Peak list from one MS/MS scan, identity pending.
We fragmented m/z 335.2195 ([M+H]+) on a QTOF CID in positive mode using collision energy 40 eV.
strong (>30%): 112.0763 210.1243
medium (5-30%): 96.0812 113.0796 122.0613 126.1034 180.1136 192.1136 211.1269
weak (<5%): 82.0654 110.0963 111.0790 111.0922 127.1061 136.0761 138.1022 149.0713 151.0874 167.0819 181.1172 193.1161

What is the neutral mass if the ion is [M+H]+? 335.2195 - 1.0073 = 334.2122 Da.
My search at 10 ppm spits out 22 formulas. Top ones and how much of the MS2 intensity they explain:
C16H26N6O2 +1.5 ppm, 92%
C13H27FN6O3 -1.9 ppm, 80%
C16H34N2OS2 +2.9 ppm, 76%
C11H27ClN10 +4.1 ppm, 92%
Equally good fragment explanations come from C16H26N6O2 and C11H27ClN10. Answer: C16H26N6O2, with +1.5 ppm error and RDBE 7.
Main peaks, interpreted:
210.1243 C10H16N3O2+, loss of C6H11N3
192.1136 C10H14N3O+, loss of C6H13N3O
180.1136 C9H14N3O+, loss of C7H13N3O
167.0819 C8H11N2O2+, loss of C8H16N4
126.1034 C6H12N3+, loss of C10H15N3O2
122.0613 C7H8NO+, loss of C9H19N5O
112.0763 C6H10NO+, loss of C10H17N5O
110.0963 C7H12N+, loss of C9H15N5O2
96.0812 C6H10N+, loss of C10H17N5O2
Substructure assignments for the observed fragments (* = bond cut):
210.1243 *CN1CCCC(O)(Cc2nc(C)no2)C1
192.1136 *CN1CCCC(*)(Cc2nc(C)no2)C1
180.1136 *N1CCCC(*)(Cc2nc(C)no2)C1
126.1034 *c1nnc(C(C)C)n1C
Confirmed: Cc1noc(CC2(O)CCCN(Cc3nnc(C(C)C)n3C)C2)n1 (C16H26N6O2).
